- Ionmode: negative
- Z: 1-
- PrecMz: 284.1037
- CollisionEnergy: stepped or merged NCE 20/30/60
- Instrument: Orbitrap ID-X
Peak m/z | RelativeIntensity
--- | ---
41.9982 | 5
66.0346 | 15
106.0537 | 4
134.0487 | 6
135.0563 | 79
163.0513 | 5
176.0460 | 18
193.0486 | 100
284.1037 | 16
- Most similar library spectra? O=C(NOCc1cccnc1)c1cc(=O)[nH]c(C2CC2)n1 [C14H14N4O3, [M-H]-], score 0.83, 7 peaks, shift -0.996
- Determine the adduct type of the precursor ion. [M-H]-
- Proposed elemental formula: C15H15N3O3
- Looking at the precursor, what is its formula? C15H14N3O3-
- Predicted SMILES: O=C(NOCc1ccccc1)c1cnc(C2CC2)[nH]c1=O
